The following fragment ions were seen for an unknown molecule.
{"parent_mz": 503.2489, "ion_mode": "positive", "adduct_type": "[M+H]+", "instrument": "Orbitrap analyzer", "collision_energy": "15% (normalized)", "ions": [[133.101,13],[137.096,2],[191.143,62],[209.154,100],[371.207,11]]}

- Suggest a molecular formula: C24H38O11
- Structure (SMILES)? CC1=CC(=O)CC(C)(C)C1C=CC(C)OC1OC(COC2OCC(O)C(O)C2O)C(O)C(O)C1O
- Identify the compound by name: Eriojaposide A
- Natural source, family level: Rosaceae
